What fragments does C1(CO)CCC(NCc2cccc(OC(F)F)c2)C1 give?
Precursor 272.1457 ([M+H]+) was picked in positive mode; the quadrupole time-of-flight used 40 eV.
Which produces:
79.055   4 <C6H7+>, 81.070   6 <C6H9+>, 83.030   3, 107.050   9 <C7H7O+>, 109.045   28 <C7H6F+>, 157.046   100 <C8H7F2O+>
